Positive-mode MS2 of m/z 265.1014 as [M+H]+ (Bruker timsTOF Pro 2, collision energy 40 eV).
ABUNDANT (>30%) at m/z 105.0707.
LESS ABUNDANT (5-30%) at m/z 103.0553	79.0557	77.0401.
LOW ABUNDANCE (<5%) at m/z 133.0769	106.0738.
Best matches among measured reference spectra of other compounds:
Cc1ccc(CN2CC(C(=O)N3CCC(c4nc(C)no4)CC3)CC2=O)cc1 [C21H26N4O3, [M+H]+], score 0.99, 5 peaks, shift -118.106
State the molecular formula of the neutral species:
C13H16N2O2S
Any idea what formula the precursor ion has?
C13H17N2O2S+
Telltale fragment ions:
77.0401 = phenyl
Hydrogen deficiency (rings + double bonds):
7
What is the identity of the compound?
1-(3,4-dimethylbenzenesulfonyl)-2-ethyl-1H-imidazole
Any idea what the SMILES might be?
CCc1nccn1S(=O)(=O)c1ccc(C)c(C)c1
